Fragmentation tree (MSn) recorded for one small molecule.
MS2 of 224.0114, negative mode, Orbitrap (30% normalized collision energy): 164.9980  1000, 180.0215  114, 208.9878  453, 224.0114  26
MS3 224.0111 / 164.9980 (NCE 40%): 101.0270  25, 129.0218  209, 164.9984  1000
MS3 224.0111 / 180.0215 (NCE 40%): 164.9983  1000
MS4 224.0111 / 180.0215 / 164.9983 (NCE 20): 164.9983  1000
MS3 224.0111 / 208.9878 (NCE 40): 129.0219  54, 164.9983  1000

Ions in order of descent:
C10H7ClNO3-, minus C2H3O2 gives C8H4ClNO-
C10H7ClNO3-, minus CO2 gives C9H7ClNO-, minus CH3 gives C8H4ClNO-
C10H7ClNO3-, minus CH3 gives C9H4ClNO3-
Identify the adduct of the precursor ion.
[M-H]-
Proposed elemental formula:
C10H8ClNO3
Top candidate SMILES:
COc1cc2c(C(=O)O)c[nH]c2cc1Cl
Best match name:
6-chloro-5-methoxy-1H-indole-3-carboxylic acid
